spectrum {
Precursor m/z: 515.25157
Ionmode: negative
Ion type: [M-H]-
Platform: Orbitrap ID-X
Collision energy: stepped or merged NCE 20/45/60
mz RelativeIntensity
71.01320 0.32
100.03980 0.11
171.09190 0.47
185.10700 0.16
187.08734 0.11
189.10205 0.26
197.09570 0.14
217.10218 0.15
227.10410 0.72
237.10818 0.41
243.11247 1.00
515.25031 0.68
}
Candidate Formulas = C27H37F5N2S (-1.8 ppm), C29H35F3N2O3 (-2.2 ppm), C24H41N2O8P (-2.3 ppm), C26H39ClF2N2O4 (+4.3 ppm), C23H36N10S2 (+4.4 ppm); 120 CHNOPSFCl formulas within 5 ppm
Formula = C29H35F3N2O3
Smiles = CCc1cc(C(C)=NOCc2ccc(C3CCCCC3)c(C(F)(F)F)c2)ccc1CN1CC(C(=O)O)C1
Name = Siponimod
